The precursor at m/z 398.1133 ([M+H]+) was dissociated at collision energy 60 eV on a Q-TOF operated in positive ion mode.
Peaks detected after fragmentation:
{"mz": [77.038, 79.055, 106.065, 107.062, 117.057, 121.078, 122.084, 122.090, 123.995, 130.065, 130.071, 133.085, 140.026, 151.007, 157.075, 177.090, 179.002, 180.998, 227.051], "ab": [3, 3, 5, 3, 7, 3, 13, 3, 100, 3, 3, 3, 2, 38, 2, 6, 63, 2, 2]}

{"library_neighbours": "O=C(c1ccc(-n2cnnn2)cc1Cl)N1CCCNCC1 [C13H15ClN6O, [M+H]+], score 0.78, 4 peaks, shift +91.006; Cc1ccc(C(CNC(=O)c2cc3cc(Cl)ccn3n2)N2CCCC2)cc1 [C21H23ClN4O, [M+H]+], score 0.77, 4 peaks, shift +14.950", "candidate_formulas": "C18H16ClN7O2 (+1.6 ppm), C10H20ClN9O4S (+3.2 ppm), C14H22F2N3O4PS (+5.9 ppm); 166 CHNOPSFCl formulas within 10 ppm", "formula": "C18H16ClN7O2", "fragments": "123.995 C6H3ClN+; 122.084 C7H10N2+; 117.057 C8H7N+", "rdbe": "14", "smiles": "Cc1c(NC(=O)c2ccc(-n3cnnn3)cc2Cl)cccc1N1CCNC1=O", "name": "2-chloro-N-[2-methyl-3-(2-oxoimidazolidin-1-yl)phenyl]-4-(1H-1,2,3,4-tetrazol-1-yl)benzamide"}
